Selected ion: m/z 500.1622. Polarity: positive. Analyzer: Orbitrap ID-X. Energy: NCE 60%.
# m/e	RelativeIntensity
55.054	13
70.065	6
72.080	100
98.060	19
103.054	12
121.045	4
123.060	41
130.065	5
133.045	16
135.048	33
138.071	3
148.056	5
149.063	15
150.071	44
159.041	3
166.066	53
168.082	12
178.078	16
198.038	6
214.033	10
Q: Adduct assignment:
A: [M+H]+
Q: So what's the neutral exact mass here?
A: 499.1553
Q: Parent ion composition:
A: C23H26F4N3O3S+
Q: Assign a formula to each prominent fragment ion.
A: 214.033 C9H9FNO2S+; 150.071 C9H9FN+; 133.045 C9H6F+; 123.060 C8H8F+; 103.054 C8H7+; 98.060 C5H8NO+; 72.080 C4H10N+; 55.054 C4H7+
Q: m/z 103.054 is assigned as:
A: C8H7+
Q: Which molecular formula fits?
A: C23H25F4N3O3S
Q: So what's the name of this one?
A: PFI-2
Q: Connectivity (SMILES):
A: O=C(C(Cc1cccc(C(F)(F)F)c1)NS(=O)(=O)c1cc(F)c2c(c1)CCNC2)N1CCCC1
